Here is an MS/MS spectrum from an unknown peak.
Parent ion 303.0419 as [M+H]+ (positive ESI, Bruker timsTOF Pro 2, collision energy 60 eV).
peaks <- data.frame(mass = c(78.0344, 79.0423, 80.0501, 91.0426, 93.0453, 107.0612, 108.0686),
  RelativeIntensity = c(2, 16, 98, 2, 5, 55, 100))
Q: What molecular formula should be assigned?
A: C12H9F3N2O2S
Q: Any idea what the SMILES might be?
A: Cc1ccncc1NS(=O)(=O)c1cc(F)c(F)c(F)c1
